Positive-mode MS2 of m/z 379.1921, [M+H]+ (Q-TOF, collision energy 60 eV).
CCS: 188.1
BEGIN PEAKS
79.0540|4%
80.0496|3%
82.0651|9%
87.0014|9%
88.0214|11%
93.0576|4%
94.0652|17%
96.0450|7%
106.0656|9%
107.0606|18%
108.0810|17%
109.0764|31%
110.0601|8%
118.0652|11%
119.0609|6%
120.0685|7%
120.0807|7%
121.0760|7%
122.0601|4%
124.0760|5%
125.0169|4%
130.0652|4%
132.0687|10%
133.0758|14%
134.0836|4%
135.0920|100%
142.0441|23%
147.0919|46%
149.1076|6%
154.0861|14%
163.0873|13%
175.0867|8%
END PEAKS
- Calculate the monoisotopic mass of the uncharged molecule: 378.1838
- Which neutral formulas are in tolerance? C17H26N6O2S (+2.7 ppm), C22H26N4S (-7.9 ppm), C13H28F2N2O8 (+9.1 ppm), C17H29F2N2O3P (-9.4 ppm); 75 CHNOPSFCl formulas within 10 ppm
- What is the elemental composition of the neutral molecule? C17H26N6O2S
- Substructure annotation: lactam, methoxy, pyrazole
- Predicted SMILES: CCc1nsc(NCC2CC(=O)N(CCOC)C2c2cnn(C)c2C)n1
